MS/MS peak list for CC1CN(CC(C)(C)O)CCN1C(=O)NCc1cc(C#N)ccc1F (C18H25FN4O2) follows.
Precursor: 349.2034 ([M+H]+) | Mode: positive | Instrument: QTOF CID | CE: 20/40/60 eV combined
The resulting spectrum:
173.1658/100% | 155.1552/37% | 140.1317/11% | 112.1115/8% | 97.0779/6% | 349.2055/5% | 134.0409/4% | 98.0971/3% | 99.0927/3% | 84.0813/2%
